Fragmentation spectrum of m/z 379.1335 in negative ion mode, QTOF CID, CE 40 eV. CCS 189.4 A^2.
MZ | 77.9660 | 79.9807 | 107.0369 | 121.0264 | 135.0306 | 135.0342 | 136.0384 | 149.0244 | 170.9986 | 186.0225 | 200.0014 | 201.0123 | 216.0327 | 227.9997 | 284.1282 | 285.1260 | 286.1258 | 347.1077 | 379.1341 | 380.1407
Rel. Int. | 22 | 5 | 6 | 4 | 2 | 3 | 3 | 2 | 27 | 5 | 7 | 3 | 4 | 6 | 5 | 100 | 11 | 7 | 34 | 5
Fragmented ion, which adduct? [M-H]-
Formula: C18H24N2O5S
Annotated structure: COc1ccc(S(N)(=O)=O)c(OC)c1C(=O)N1CC2(CCC2)C1C1CC1
